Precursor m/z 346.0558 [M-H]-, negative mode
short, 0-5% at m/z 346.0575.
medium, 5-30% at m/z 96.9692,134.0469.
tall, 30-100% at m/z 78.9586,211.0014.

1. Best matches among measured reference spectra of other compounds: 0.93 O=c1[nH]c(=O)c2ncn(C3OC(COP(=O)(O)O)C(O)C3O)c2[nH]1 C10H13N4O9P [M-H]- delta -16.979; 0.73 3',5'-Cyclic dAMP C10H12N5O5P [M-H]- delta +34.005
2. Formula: C10H14N5O7P
3. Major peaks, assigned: 211.0014 C5H8O7P-, 134.0469 C5H4N5-, 78.9586 O3P-
4. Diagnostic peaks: 134.0469 = deprotonated adenine, 96.9692 = dihydrogen phosphate, 78.9586 = metaphosphate
5. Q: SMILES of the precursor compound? Nc1ncnc2c1ncn2C1OC(CO)C(OP(=O)(O)O)C1O
6. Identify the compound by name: 3'-Adenylic acid
7. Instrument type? Orbitrap ID-X
8. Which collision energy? 30% (normalized)
